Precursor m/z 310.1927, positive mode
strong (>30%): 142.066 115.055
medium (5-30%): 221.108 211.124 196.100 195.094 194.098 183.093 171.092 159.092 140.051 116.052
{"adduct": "[M+H]+", "candidate_formulas": "C17H28NO2P (-1.1 ppm), C9H24FN9S (-1.7 ppm), C19H23N3O (+4.2 ppm), C14H29FNO3P (-4.8 ppm), C12H20FN9 (+9.2 ppm); 14 CHNOPSFCl formulas within 10 ppm", "formula": "C19H23N3O", "fragments": "221.108 C15H13N2+, 211.124 C14H15N2+, 196.100 C13H12N2+, 195.094 C13H11N2+, 194.098 C14H12N+, 171.092 C11H11N2+, 142.066 C10H8N+, 140.051 C10H6N+", "smiles": "Cc1cc2ccccc2nc1N1CCC(C(=O)N2CCCC2)C1", "instrument": "Bruker timsTOF Pro 2", "collision_energy": "60 eV", "ccs": "173.0"}
